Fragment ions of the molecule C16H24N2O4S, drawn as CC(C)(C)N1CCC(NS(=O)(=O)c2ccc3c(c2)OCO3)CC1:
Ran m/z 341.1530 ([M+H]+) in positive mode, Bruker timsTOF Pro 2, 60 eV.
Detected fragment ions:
(82.0656 0.080) (84.0816 1.000) (115.0543 0.066) (121.0291 0.243) (127.0547 0.030) (129.0702 0.040) (137.0237 0.047) (153.0710 0.149) (155.0859 0.275) (168.9960 0.027)
